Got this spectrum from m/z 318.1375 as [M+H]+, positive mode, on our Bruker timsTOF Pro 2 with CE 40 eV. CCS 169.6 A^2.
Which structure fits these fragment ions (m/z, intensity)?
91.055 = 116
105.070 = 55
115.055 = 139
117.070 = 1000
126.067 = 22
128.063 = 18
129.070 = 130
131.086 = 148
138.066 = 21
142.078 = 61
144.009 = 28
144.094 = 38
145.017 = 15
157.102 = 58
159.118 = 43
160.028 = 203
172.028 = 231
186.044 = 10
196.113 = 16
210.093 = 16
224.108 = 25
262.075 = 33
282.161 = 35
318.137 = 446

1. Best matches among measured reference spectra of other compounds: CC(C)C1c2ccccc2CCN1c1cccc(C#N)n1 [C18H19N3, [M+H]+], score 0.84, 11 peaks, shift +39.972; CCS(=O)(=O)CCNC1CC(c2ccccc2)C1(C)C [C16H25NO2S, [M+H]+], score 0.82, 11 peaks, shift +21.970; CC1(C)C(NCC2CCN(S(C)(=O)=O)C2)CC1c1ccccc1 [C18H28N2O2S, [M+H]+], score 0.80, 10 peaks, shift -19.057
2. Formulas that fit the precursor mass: C14H21ClFN3O2 (-1.3 ppm), C14H23NO5S (+1.7 ppm), C17H20ClN3O (+2.3 ppm); 42 CHNOPSFCl formulas within 10 ppm
3. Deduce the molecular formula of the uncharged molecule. C17H20ClN3O
4. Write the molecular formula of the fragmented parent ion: C17H21ClN3O+
5. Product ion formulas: 172.028 C6H7ClN3O+, 160.028 C5H7ClN3O+, 142.078 C11H10+, 131.086 C10H11+, 129.070 C10H9+, 117.070 C9H9+, 115.055 C9H7+, 91.055 C7H7+
6. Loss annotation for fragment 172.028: C11H14
7. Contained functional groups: benzene ring, aryl chloride
8. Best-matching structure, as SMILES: Cn1ncc(N2CCc3ccccc3C(C)(C)C2)c(Cl)c1=O
